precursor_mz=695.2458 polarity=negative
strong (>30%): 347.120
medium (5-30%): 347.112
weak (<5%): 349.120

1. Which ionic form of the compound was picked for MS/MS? [2M-H]-
2. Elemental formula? C16H20N4O3S
3. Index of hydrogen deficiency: 9
4. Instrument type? Bruker timsTOF Pro 2
5. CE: 40 eV
6. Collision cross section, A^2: 257.5
